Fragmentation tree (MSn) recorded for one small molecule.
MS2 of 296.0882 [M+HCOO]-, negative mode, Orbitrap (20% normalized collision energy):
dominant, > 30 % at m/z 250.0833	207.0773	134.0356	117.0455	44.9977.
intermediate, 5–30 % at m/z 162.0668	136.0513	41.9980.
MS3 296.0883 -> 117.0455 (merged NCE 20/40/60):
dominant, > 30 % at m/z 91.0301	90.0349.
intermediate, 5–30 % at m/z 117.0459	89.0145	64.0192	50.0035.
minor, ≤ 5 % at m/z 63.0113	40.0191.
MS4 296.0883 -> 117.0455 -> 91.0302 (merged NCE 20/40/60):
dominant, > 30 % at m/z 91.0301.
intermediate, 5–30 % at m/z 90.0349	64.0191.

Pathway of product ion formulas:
C12H14N3O6- -(C5H9NO6)-> C7H5N2- -(C2H2)-> C5H3N2-
Q: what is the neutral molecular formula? C11H13N3O4. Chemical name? 5-Ethynyl-2'-deoxycytidine. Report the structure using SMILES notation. C#Cc1cn(C2CC(O)C(CO)O2)c(=O)nc1N.
